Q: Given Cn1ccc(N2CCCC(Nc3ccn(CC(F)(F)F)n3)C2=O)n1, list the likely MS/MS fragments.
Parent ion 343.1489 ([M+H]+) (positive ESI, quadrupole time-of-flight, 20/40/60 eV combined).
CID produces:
	343.150 (int. 21) "C14H18F3N6O+"
	325.139 (int. 7) "C14H16F3N6+"
	218.091 (int. 4) "C9H11F3N3+"
	176.044 (int. 4) "C6H5F3N3+"
	150.103 (int. 100)
	148.088 (int. 4)
	135.079 (int. 2)
	108.056 (int. 12) "C5H6N3+"
CCS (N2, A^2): 173.0
